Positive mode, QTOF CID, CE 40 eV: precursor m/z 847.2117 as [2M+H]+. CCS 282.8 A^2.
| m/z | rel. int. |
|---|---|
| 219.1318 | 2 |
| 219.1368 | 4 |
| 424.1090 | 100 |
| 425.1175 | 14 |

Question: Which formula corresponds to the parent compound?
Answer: C19H22ClN3O4S
Question: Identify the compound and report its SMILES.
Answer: COc1ccc(S(=O)(=O)Nc2ccc(N3CCCCC3)cc2C(N)=O)cc1Cl
